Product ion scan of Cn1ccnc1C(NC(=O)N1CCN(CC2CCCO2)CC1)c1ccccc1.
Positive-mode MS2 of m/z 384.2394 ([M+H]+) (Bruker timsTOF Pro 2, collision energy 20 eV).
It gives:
high, > 30 % | 171.1496 214.0980
mid, 5–30 % | 171.0924
low, ≤ 5 % | 384.2425
